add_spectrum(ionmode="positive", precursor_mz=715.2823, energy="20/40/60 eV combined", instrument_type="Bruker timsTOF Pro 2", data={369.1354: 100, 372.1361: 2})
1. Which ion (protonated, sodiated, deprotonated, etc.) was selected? [2M+Na]+
2. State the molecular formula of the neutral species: C17H22N4O2S
3. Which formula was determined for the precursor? C34H44N8NaO4S2+
